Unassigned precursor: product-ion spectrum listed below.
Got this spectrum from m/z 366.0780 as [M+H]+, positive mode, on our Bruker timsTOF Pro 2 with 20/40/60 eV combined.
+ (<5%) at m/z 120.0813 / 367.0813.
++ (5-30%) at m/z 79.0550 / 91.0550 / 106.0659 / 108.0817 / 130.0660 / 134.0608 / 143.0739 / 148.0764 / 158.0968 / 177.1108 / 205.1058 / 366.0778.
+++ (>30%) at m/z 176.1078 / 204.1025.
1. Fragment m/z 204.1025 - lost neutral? C5H4Cl2N2
2. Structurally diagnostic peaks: 91.0550 = benzyl/tropylium
3. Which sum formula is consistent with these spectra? C17H17Cl2N3O2
4. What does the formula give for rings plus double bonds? 10
5. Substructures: amide, aniline nitrogen, benzene ring, pyridine, aryl chloride
6. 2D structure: O=C(Nc1cccc(CNc2ncc(Cl)cc2Cl)c1)C1CCCO1
